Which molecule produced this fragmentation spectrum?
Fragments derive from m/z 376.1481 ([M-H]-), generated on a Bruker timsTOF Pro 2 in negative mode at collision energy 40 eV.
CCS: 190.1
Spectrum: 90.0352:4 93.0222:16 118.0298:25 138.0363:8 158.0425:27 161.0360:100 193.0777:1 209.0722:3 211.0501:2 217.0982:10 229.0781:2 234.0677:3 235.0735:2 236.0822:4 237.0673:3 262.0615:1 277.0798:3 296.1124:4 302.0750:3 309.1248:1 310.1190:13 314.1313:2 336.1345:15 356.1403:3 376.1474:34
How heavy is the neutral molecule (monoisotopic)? 377.1551
Assign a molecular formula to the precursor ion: C19H20F2N3O3-
Peak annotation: 161.0360 C8H5N2O2-; 158.0425 C7H6F2NO-; 118.0298 C7H4NO-
Identify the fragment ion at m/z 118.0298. C7H4NO-
If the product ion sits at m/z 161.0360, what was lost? C11H15F2NO
Candidate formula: C19H21F2N3O3
Double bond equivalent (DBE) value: 10
Substructures: amide, benzene ring, pyridine
Which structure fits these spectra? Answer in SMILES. CC(C)(C)NC(=O)c1ccccc1NC(=O)c1ccnc(OCC(F)F)c1
